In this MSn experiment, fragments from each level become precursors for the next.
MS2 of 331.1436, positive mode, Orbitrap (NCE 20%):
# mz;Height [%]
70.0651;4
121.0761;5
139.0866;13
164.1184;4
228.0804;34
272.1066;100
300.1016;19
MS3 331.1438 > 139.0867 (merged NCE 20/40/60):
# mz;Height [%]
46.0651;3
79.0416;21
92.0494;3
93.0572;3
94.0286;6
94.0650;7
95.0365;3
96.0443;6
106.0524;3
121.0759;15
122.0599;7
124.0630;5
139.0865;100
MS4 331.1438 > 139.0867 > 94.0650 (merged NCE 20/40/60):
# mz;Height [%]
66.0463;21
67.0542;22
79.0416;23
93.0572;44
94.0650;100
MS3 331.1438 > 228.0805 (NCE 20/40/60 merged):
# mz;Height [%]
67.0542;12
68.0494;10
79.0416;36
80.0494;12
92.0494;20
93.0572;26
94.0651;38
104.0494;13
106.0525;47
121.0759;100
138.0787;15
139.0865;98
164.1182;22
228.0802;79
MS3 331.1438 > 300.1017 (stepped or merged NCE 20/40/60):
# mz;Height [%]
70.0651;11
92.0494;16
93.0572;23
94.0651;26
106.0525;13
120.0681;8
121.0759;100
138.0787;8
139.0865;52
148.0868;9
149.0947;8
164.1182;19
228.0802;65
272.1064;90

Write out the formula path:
C13H23N4O4S+ -(C4H9NO2)-> C9H14N3O2S+
C13H23N4O4S+ -(CH5N)-> C12H18N3O4S+
Which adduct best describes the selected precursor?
[M+H]+
Predicted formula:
C13H22N4O4S
Write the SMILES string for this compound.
CCOCCNS(=O)(=O)c1cccc(N(C)CC(=O)NC)n1
